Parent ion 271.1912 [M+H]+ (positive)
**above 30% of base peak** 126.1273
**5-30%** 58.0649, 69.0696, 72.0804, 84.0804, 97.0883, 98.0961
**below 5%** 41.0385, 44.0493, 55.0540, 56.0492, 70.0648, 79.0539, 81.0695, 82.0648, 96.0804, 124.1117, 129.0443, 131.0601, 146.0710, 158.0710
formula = C16H22N4
diagnostic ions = 84.0804 = tetrahydropyridinium (piperidine type)
groups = tertiary amine; benzene ring; piperidine; pyrimidine
smiles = CCN1CCC(CNc2ncnc3ccccc23)CC1
instrument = Orbitrap ID-X
collision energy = NCE 60%
